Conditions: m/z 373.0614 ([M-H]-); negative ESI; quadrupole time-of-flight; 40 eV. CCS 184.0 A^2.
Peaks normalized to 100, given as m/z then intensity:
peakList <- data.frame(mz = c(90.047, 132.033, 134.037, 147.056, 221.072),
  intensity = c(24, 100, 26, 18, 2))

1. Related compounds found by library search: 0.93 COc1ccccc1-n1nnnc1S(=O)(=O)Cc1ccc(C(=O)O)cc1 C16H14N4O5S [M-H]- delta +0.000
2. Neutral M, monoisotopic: 374.0685
3. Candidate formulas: C16H14N4O5S (+0.5 ppm), C11H9F3N8O4 (-3.2 ppm), C18H21Cl2FOS (+3.4 ppm); 179 CHNOPSFCl formulas within 10 ppm
4. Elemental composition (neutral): C16H14N4O5S
5. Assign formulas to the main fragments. 90.047 C7H6-
6. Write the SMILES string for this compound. COc1ccc(-n2nnnc2S(=O)(=O)Cc2cccc(C(=O)O)c2)cc1
